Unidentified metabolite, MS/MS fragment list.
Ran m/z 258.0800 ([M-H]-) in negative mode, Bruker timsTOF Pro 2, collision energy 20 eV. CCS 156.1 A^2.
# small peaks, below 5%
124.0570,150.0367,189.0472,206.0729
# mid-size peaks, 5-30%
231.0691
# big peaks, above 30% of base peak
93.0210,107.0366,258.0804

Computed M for [M-H]-: 258.0800 + 1.0073 = 259.0873
A 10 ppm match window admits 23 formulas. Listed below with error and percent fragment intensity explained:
C12H10FN5O +1.3 ppm, 96%
C9H11F2N5O2 -3.1 ppm, 91%
C7H13N7O2S +8.2 ppm, 91%
Fragment-based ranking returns C12H10FN5O; error = +1.3 ppm, RDBE = 10.
Assign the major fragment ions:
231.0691 C11H8FN4O-, loss of hydrogen cyanide (CHN)
107.0366 C4H3N4-, loss of C8H6FNO
93.0210 C3HN4-, loss of C9H8FNO
Fragment-to-structure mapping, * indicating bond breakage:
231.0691 *c1nncn1CC(=O)Nc1ccc(C)c(F)c1
107.0366 *Cn1cnnc1C#N
93.0210 *n1cnnc1C#N
Thus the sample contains 2-(3-cyano-4H-1,2,4-triazol-4-yl)-N-(3-fluoro-4-methylphenyl)acetamide (C12H10FN5O), drawn as Cc1ccc(NC(=O)Cn2cnnc2C#N)cc1F.
